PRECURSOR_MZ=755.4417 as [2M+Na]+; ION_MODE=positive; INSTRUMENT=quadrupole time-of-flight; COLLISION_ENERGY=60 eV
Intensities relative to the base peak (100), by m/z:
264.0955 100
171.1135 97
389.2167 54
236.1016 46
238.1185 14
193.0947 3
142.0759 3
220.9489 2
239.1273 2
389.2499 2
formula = C18H30N4O4
fragments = 264.0955 C10H15N3NaO4+, 236.1016 C9H15N3NaO3+, 193.0947 C8H14N2NaO2+, 171.1135 C8H15N2O2+
smiles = CCOC(=O)N1CCN(CC(=O)NC(=O)NCCC2=CCCCC2)CC1
